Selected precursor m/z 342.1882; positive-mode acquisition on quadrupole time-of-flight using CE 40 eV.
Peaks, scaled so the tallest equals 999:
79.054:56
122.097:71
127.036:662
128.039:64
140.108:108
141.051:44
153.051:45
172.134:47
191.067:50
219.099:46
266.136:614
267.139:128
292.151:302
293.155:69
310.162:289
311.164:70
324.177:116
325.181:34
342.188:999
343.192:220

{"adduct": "[M+H]+", "neutral_mass": "341.1803", "precursor_ion": "C18H26F2NO3+", "fragments": "324.177 C18H24F2NO2+, 310.162 C17H22F2NO2+, 292.151 C17H20F2NO+, 266.136 C15H18F2NO+, 140.108 C8H14NO+, 127.036 C7H5F2+, 122.097 C8H12N+, 79.054 C6H7+", "neutral_losses": "H2O (water) to 324.177; CH4O (methanol) to 310.162", "formula": "C18H25F2NO3", "rdbe": "6", "groups": "alcohol, methoxy, tertiary amine, benzene ring, piperidine, pyrrolidine, aryl fluoride", "smiles": "C1C2CCC(CC1(O)Cc1ccc(F)cc1F)N2CC(O)COC"}
